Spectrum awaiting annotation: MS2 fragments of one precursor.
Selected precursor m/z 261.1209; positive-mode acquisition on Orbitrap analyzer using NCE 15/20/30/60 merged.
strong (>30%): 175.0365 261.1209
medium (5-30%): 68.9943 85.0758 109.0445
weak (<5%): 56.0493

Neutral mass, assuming [M+H]+: 261.1209 - 1.0073 = 260.1136 Da.
Filtering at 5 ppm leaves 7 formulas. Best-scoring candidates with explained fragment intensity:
C12H15F3N2O -0.1 ppm, 100%
C10H12N8O +0.8 ppm, 75%
C10H20N4S2 +2.6 ppm, 75%
C15H14F2N2 +4.3 ppm, 27%
Flag: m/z 68.9943 has no C10H12N8O-derived formula; C12H15F3N2O gives CF3+.
Of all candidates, C12H15F3N2O explains the product ions best (-0.1 ppm, RDBE 5).
The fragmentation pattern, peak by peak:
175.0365 C8H6F3O+, loss of C4H10N2
85.0758 C4H9N2+, loss of C8H7F3O
68.9943 CF3+, loss of C11H16N2O
56.0493 C3H6N+, loss of C9H10F3NO
Observed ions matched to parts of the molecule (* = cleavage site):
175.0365 *Cc1ccc(OC(F)(F)F)cc1
85.0758 *N1CCNCC1
68.9943 *C(F)(F)F
Conclusion: 1-[4-(trifluoromethoxy)benzyl]piperazine, C12H15F3N2O, FC(F)(F)Oc1ccc(CN2CCNCC2)cc1.
